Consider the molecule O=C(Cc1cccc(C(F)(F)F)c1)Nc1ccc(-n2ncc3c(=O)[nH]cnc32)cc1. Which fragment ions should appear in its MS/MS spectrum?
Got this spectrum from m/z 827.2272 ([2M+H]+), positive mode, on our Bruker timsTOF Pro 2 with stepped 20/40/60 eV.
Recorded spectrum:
167.0307   98 "C9H5F2O+"
387.1064   30
414.1178   999 "C20H15F3N5O2+"
CCS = 276.8
